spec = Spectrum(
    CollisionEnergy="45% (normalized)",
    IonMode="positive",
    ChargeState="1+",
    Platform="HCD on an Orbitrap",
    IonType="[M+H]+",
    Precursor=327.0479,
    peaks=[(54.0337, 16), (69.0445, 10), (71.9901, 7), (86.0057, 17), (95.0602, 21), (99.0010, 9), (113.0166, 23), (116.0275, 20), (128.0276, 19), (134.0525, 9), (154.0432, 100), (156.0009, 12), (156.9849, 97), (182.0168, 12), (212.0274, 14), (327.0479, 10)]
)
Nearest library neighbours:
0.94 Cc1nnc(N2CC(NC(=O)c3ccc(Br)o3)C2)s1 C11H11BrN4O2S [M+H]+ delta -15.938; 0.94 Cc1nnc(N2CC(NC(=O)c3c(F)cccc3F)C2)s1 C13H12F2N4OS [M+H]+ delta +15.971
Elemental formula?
C13H12ClFN4OS
Which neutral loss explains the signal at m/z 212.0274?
C3H5N3S
Rings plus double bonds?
9
Compound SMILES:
Cc1nnc(N2CC(NC(=O)c3cc(F)cc(Cl)c3)C2)s1
Known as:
3-Chloro-5-fluoro-N-[1-(5-methyl-1,3,4-thiadiazol-2-yl)azetidin-3-yl]benzamide
